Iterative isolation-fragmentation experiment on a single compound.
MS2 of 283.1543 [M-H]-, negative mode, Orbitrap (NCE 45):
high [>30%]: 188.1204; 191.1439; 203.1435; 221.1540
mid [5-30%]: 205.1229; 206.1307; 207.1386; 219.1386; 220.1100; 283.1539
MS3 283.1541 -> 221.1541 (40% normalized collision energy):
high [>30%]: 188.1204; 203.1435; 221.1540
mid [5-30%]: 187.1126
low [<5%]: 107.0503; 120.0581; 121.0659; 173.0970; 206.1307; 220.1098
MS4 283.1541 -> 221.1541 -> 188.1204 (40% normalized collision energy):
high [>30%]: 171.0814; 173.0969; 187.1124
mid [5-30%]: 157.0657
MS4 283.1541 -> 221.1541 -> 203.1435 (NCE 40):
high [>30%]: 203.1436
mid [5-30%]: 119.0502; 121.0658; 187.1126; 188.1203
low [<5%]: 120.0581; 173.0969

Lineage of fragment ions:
C15H23O5- -(CH2O3)-> C14H21O2- -(CH5O)-> C13H16O-
C15H23O5- -(CH2O3)-> C14H21O2- -(H2O)-> C14H19O-
1. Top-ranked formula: C15H24O5
2. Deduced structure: CC1(C)CCCC2(C)C1C(O)C=C(CO)C2(O)C(=O)O
